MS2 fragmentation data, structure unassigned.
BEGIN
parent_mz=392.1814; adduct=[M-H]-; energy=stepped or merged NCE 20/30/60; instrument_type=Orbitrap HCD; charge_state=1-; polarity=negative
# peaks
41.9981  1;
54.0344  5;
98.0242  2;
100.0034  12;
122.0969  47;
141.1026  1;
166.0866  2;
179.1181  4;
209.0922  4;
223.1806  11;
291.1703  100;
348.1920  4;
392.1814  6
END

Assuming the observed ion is [M-H]-, M is 392.1814 + 1.0073 = 393.1887 Da.
5 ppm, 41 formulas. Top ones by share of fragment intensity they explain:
C13H28N7O5P -0.7 ppm, 100%
C14H28ClN7O4 -1.2 ppm, 100%
C17H29F2N3O3S -2.8 ppm, 100%
C19H27N3O6 -3.3 ppm, 100%
Candidate C19H27N3O6 preferred (-3.3 ppm, RDBE 8); candidates such as C13H28N7O5P achieve the same coverage only with more heteroatom kinds.
Product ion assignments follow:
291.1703 C16H23N2O3-, loss of C3H3NO3
223.1806 C13H23N2O-, loss of C6H3NO5
122.0969 C8H12N-, loss of C11H14N2O6
100.0034 C3H2NO3-, loss of C16H24N2O3
54.0344 C3H4N-, loss of C16H22N2O6
Possible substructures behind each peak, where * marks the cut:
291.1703 *C1C(=O)N(C2CCCCC2)C(=O)N(C2CCCCC2)C1=O
223.1806 *N(C(=O)N(*)C1CCCCC1)C1CCCCC1
100.0034 *C(=O)NCC(=O)O
What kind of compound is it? Amino acids, peptides, and analogues
The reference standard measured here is Daprodustat, C19H27N3O6, O=C(O)CNC(=O)C1C(=O)N(C2CCCCC2)C(=O)N(C2CCCCC2)C1=O.
